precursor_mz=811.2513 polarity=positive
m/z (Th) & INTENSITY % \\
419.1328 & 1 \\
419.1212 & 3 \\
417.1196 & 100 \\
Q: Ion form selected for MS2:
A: [2M+Na]+
Q: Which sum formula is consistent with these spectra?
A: C20H18F4N2O2
Q: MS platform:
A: Bruker timsTOF Pro 2
Q: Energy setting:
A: 60 eV
Q: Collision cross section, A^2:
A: 265.2
